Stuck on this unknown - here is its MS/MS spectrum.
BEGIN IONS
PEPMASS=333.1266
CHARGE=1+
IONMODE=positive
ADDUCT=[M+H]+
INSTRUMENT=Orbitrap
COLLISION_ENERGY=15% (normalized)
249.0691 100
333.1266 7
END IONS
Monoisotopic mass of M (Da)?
332.1195
MolecularFormula:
C17H20N2O3S
rdbe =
9
Structure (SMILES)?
CCCCC(=O)Nc1ccc(NC(=O)c2cccs2)cc1OC
